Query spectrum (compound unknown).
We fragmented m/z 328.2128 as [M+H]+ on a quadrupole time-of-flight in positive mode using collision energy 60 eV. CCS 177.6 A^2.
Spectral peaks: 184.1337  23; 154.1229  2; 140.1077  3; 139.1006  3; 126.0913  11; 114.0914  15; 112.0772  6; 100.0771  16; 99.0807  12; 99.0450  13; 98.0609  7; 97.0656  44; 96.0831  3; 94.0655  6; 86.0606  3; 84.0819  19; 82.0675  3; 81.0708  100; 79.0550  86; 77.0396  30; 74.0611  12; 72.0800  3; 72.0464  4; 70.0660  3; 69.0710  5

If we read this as [M+H]+, the neutral should be 328.2128 - 1.0073 = 327.2055 Da.
formula_candidates=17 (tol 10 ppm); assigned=C17H29NO5; error=+2.9 ppm; rdbe=4
The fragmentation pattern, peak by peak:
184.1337 C10H18NO2+, loss of C7H12O3
100.0771 C5H10NO+, loss of C12H20O4; methylene-morpholinium
97.0656 C6H9O+, loss of C11H21NO4
84.0819 C5H10N+, loss of C12H20O5
81.0708 C6H9+, loss of C11H21NO5
79.0550 C6H7+, loss of C11H23NO5
77.0396 C6H5+, loss of C11H25NO5
Fragment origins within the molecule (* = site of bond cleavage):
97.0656 *CC1CCCCO1
Taken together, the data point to 1-{1,8-dioxa-4-azaspiro[5.5]undecan-4-yl}-2-[(oxan-2-yl)methoxy]propan-1-one (C17H29NO5; C1CCOC(COC(C)C(=O)N2CCOC3(CCCOC3)C2)C1).
